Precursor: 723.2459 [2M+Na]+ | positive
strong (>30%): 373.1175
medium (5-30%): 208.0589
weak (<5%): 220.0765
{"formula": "C17H19FN2O5", "smiles": "O=C(O)C1CN(C(=O)CCN2C(=O)CCc3cc(F)ccc32)CCO1", "instrument": "Bruker timsTOF Pro 2", "collision_energy": "60 eV", "ccs": "254.6"}
